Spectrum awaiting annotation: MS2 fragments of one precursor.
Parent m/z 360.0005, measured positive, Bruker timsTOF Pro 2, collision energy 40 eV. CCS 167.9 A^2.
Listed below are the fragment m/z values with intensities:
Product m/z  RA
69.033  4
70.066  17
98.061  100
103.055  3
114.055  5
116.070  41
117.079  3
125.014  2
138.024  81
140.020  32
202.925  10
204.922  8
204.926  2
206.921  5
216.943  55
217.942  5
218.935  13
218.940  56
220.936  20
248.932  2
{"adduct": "[M+H]+", "formula": "C14H15BrClNO3", "smiles": "O=C(O)C1CCN(C(=O)CCc2cc(Cl)ccc2Br)C1"}
